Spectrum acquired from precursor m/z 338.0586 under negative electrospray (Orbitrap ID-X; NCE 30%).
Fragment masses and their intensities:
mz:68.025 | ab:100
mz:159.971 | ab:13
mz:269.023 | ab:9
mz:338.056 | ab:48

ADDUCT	[M-H]-
NEUTRAL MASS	339.0654
PRECURSOR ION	C14H14Cl2N5O-
FORMULA	C14H15Cl2N5O
RDBE	9
SMILES	O=C(CN1CCC(n2ccnn2)C1)Nc1ccc(Cl)cc1Cl
